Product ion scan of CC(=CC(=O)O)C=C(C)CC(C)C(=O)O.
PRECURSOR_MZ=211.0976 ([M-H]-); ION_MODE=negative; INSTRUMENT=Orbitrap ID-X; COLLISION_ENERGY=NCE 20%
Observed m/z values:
{"ms2": [
  {"mz": 111.0450, "intensity": 13, "ion": "C6H7O2-"},
  {"mz": 123.0812, "intensity": 2, "ion": "C8H11O-"},
  {"mz": 123.1178, "intensity": 2, "ion": "C9H15-"},
  {"mz": 149.0970, "intensity": 3, "ion": "C10H13O-"},
  {"mz": 167.1076, "intensity": 100, "ion": "C10H15O2-"},
  {"mz": 211.0972, "intensity": 3, "ion": "C11H15O4-"}
]}
